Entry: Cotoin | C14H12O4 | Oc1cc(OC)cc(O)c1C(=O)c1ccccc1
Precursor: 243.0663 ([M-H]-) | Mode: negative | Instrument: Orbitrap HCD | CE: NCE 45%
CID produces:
strong (>30%): 227.034 165.018 200.047 145.029 65.003
medium (5-30%): 97.029 121.029 149.995 243.065 228.042 89.003 91.018 199.039
weak (<5%): 122.000 94.005
